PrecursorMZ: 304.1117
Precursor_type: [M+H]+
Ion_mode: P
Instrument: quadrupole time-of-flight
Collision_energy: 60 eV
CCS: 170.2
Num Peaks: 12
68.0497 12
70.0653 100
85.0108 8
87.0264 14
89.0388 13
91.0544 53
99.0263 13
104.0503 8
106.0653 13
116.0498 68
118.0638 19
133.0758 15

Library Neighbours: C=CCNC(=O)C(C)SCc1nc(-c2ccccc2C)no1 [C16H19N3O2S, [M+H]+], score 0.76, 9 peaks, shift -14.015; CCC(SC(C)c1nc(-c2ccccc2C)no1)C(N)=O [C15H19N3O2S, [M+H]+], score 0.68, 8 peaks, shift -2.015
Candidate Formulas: C15H17N3O2S (+0.9 ppm), C12H18FN3O3S (-2.9 ppm), C8H14FN9OS (+6.0 ppm), C16H18NO3P (+6.6 ppm); 45 CHNOPSFCl formulas within 10 ppm
Formula: C15H17N3O2S
Precursor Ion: C15H18N3O2S+
Rdbe: 9
Smiles: C=CCNC(=O)CSCc1nc(-c2ccccc2C)no1
